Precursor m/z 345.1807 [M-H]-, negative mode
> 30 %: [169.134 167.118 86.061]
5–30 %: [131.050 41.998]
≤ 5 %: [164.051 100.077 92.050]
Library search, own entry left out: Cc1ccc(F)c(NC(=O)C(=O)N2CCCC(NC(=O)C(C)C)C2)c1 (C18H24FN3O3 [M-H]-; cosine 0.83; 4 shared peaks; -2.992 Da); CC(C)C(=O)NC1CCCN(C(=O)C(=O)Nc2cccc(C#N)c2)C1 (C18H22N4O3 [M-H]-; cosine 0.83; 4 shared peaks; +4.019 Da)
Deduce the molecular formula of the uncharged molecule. C19H26N2O4
What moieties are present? carboxylic acid, amide, benzene ring, piperidine
Identified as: 2-{3-[3-(2-methylpropanamido)piperidin-1-yl]-3-oxopropyl}benzoic acid
Putative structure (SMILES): C1CCC(NC(=O)C(C)C)CN1C(=O)CCc1ccccc1C(=O)O
Instrument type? Orbitrap ID-X
Energy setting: 60% (normalized)
